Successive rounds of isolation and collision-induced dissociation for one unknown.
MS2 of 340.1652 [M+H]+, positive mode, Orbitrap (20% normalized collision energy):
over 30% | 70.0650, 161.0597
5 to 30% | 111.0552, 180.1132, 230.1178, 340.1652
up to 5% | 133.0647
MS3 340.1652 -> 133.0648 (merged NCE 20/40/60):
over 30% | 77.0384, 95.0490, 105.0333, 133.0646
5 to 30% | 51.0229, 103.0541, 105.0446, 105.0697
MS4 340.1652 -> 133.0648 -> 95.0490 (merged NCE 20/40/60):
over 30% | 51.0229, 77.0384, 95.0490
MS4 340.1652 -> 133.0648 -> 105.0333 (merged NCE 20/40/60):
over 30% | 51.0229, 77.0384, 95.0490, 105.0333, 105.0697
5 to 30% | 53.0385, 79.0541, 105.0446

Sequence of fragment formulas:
C19H22N3O3+ -(C10H13N3O2)-> C9H9O+ -(C3H2)-> C6H7O+
C19H22N3O3+ -(C10H13N3O2)-> C9H9O+ -(C2H4)-> C7H5O+
- Predicted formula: C19H21N3O3
- Canonical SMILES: Cc1nccc(OC2CCN(C(=O)CCC(=O)c3ccccc3)C2)n1
